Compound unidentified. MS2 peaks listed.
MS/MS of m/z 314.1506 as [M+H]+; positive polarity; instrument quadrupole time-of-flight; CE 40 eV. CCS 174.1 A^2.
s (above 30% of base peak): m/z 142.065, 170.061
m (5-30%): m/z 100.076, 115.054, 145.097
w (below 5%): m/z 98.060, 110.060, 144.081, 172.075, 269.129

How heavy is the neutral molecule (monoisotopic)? 313.1426
Parent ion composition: C17H20N3O3+
m/z 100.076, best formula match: C5H10NO+
The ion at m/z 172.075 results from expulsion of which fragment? C6H10N2O2
What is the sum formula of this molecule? C17H19N3O3
Structure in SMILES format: Cc1c(C(=O)N2CCC(O)(C(N)=O)CC2)cnc2ccccc12
